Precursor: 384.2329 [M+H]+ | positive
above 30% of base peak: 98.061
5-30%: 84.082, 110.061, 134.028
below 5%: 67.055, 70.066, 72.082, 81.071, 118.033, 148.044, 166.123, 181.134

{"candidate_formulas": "C24H30FNO2 (-1.1 ppm), C19H33N3O3S (+3.6 ppm), C18H35ClFNO4 (+4.6 ppm), C14H31F2N7OS (-5.9 ppm), C19H36ClF2NS (+8.1 ppm); 43 CHNOPSFCl formulas within 10 ppm", "formula": "C19H33N3O3S", "precursor_ion": "C19H34N3O3S+", "fragments": "148.044 C5H10NO2S+, 134.028 C4H8NO2S+, 110.061 C6H8NO+, 98.061 C5H8NO+, 84.082 C5H10N+", "rdbe": "5", "smiles": "O=C(NC1CC1C1CCCCC1)N1CCC(S(=O)(=O)N2CCCC2)CC1", "instrument": "Bruker timsTOF Pro 2", "collision_energy": "40 eV", "ccs": "195.7"}
